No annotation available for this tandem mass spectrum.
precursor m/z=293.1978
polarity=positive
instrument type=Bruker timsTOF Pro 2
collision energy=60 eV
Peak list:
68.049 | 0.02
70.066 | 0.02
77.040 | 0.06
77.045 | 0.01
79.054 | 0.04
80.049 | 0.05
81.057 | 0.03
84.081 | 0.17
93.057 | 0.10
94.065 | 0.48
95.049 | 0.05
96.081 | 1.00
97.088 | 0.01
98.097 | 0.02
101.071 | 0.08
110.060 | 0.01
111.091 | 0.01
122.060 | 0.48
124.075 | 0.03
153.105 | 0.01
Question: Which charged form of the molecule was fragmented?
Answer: [M+H]+
Question: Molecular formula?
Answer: C15H24N4O2
Question: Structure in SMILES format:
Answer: CNC(=O)CN1CCC(NCc2nc(C)ccc2O)CC1
